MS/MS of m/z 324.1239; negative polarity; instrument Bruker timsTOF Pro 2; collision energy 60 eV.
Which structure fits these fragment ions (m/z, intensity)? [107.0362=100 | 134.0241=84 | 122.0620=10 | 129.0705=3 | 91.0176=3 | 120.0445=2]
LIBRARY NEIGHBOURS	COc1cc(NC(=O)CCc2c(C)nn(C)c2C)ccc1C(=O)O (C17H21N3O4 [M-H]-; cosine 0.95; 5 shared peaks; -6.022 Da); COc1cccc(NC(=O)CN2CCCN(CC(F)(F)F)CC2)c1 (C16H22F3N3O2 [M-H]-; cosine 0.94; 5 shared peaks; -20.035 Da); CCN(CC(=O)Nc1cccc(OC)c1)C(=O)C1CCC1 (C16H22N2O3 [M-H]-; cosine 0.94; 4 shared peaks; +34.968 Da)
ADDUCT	[M-H]-
NEUTRAL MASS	325.1314
CANDIDATE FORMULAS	C19H19NO4 (-0.7 ppm), C14H28ClNOS2 (+3.4 ppm), C20H20FNS (+3.5 ppm), C10H18F3N7S (+4.7 ppm); 45 CHNOPSFCl formulas within 10 ppm
FORMULA	C19H19NO4
SMILES	COc1cc(NC(=O)C2(c3cccc(C)c3)CC2)ccc1C(=O)O
